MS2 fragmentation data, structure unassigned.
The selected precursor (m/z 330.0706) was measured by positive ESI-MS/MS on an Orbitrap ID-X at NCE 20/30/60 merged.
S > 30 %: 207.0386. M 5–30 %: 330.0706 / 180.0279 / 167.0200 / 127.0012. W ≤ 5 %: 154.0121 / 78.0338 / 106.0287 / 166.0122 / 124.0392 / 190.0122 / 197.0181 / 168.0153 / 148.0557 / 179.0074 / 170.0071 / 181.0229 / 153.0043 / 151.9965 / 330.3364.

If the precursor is [M+H]+, then M = 330.0706 - 1.0073 = 329.0633 Da.
Taking C16H12FN3O2S from the 42 candidates at 5 ppm (-0.3 ppm error, RDBE 12).
Breaking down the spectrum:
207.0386 C10H8FN2S+, loss of C6H5NO2
180.0279 C9H7FNS+, loss of C7H6N2O2
154.0121 C7H5FNS+, loss of C9H8N2O2
106.0287 C6H4NO+, loss of C10H9FN2OS
78.0338 C5H4N+, loss of C11H9FN2O2S
Substructures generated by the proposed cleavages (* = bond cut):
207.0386 *C1CN(c2nc3ccc(F)cc3s2)C1
154.0121 *c1nc2ccc(F)cc2s1
106.0287 *C(=O)c1cccnc1
78.0338 *c1cccnc1
In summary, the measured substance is c1ccc(C(=O)OC2CN(c3nc4ccc(F)cc4s3)C2)cn1, of composition C16H12FN3O2S.
